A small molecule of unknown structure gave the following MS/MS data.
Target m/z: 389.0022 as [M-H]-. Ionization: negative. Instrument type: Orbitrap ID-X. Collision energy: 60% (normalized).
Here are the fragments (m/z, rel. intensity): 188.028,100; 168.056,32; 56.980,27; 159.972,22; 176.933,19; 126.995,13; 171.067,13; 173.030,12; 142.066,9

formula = C17H12Cl2N4OS
groups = amide; thioether; benzene ring; pyridine; aryl chloride
smiles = O=C(CSc1ccc(-c2cccnc2)nn1)Nc1cc(Cl)ccc1Cl
